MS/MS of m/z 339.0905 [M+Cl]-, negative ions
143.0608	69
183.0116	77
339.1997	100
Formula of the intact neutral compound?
C19H16N2O2
Instrument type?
Orbitrap ID-X
Which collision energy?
NCE 45%
